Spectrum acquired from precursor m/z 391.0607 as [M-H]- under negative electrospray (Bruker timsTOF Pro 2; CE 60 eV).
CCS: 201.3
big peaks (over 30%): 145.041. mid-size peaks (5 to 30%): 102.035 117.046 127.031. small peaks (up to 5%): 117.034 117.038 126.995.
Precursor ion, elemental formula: C20H12ClN4O3-. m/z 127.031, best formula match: C8H3N2-. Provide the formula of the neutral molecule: C20H13ClN4O3. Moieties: amide; benzene ring; pyridine; aryl chloride. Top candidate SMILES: O=C(Nc1ccc(Oc2ccc(Cl)cc2)nc1)c1n[nH]c(=O)c2ccccc12.
